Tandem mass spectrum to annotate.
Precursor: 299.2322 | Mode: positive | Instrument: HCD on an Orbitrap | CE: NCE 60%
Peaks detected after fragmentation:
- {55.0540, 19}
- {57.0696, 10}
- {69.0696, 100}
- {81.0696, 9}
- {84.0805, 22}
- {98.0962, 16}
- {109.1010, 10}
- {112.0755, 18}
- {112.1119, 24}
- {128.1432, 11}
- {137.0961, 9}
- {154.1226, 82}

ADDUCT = [M+H]+
NEUTRAL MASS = 298.2256
PRECURSOR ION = C16H31N2O3+
FRAGMENTS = 154.1226 C9H16NO+; 112.1119 C7H14N+; 69.0696 C5H9+
DIAGNOSTIC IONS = 57.0696 = butyl cation
FORMULA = C16H30N2O3
GROUPS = alcohol; urea
SMILES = C1(C)(C)CCCN(C(=O)NCCC2(O)CCOCC2)CC1
